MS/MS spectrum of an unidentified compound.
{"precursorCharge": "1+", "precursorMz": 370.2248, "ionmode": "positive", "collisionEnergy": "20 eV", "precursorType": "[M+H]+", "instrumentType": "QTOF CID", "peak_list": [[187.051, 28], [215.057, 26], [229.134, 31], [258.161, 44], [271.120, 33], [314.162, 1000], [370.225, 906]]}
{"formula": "C20H27N5O2", "groups": "amide, benzene ring, piperidine", "smiles": "CC(C)(C)n1cc(C(=O)Nc2ccc(C(=O)N3CCCCC3C)cc2)nn1"}
